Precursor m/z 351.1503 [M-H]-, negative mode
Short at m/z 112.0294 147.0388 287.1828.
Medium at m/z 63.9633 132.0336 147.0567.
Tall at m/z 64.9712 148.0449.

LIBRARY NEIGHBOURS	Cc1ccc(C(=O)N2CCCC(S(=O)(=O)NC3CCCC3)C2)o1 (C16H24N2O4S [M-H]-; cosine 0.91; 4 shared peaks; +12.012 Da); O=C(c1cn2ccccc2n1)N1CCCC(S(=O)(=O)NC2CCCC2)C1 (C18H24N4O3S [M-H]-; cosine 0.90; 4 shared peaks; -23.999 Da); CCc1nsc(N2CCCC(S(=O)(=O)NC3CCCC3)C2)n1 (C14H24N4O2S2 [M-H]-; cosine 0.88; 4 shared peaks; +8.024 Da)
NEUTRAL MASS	352.1569
FORMULA	C16H24N4O3S
FRAGMENTS	148.0449 C5H10NO2S-, 147.0567 C8H7N2O-, 132.0336 C7H4N2O-, 64.9712 HO2S-, 63.9633 O2S-
RDBE	7
GROUPS	amide; sulfonamide; pyridine
SMILES	CN(C)c1ncccc1C(=O)N1CC(S(=O)(=O)NC2CCCC2)C1
INSTRUMENT	Bruker timsTOF Pro 2
COLLISION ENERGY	40 eV
CCS	185.5
